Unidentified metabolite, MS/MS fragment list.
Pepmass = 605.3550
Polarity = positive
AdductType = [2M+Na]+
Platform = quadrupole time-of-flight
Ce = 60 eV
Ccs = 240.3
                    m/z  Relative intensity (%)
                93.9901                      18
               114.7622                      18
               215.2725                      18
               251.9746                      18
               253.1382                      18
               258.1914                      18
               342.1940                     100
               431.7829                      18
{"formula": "C17H25NO3", "smiles": "COCC1(C)CCN(C(=O)CCOc2cccc(C)c2)C1", "name": "1-[3-(methoxymethyl)-3-methylpyrrolidin-1-yl]-3-(3-methylphenoxy)propan-1-one"}
